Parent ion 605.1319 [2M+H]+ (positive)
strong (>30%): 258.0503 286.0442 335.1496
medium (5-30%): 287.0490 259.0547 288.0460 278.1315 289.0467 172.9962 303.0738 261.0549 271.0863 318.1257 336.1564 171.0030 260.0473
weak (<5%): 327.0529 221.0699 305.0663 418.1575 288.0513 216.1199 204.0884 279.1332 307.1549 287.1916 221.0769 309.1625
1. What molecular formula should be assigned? C13H13ClF2N2O2
2. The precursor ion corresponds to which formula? C26H27Cl2F4N4O4+
3. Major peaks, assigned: 286.0442 C13H11ClF2NO2+
4. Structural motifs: amide, benzene ring, pyrrolidine, aryl fluoride, aryl chloride
5. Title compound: (2S,4R)-1-(3-chloro-2-fluoro-4-methylbenzoyl)-4-fluoropyrrolidine-2-carboxamide
6. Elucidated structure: NC(=O)C1CC(F)CN1C(=O)c1ccc(C)c(Cl)c1F
7. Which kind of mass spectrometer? Bruker timsTOF Pro 2
8. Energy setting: 40 eV
9. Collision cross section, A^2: 237.0
